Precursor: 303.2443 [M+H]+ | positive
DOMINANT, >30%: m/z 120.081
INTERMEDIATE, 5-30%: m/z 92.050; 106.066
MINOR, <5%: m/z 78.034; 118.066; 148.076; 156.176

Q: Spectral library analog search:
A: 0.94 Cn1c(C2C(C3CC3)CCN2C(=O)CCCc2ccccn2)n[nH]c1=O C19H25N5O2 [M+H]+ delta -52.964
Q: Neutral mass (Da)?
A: 302.2358
Q: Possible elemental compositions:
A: C16H31FN2O2 (+0.2 ppm), C17H35O2P (-1.5 ppm), C18H35ClO (-2.1 ppm), C19H30N2O (+4.0 ppm), C16H34N2OS (-7.2 ppm); 6 CHNOPSFCl formulas within 10 ppm
Q: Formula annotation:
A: C19H30N2O
Q: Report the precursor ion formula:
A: C19H31N2O+
Q: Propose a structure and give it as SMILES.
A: CC(C)(C)C1CCCN(C(=O)CCCc2ccccn2)CC1
Q: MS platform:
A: Bruker timsTOF Pro 2
Q: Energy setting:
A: 60 eV
Q: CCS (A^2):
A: 179.2
